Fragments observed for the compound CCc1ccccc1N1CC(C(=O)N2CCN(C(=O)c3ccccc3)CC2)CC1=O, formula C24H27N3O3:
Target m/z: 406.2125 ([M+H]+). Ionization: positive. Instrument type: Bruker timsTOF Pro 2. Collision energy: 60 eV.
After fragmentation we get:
MZ          Height [%]
77.0386     18
91.0547     3
105.0337    36
118.0654    18
119.0733    100
134.0970    62
174.0922    2
Ion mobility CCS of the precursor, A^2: 190.1
